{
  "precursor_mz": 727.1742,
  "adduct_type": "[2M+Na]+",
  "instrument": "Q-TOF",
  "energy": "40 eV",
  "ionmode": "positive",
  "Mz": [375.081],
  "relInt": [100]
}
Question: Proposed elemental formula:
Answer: C16H20N2O3S2
